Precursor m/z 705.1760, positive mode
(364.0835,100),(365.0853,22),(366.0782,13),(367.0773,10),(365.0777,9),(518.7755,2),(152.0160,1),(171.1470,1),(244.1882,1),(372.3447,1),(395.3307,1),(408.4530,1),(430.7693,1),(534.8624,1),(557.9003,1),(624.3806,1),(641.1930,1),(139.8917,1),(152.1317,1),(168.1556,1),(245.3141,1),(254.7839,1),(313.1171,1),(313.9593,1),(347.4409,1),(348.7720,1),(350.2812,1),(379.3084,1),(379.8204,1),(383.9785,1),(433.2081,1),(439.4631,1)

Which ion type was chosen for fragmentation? [2M+Na]+
Which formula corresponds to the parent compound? C18H16ClN3O2
PRECURSOR_FORMULA: C36H32Cl2N6NaO4+
Can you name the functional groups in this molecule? amide; benzene ring; indole; aryl chloride
Connectivity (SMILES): CCC(=O)Nc1ccc(Cl)c(NC(=O)c2cccc3cc[nH]c23)c1
MS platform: Bruker timsTOF Pro 2
CE: stepped 20/40/60 eV
Collision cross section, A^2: 229.7
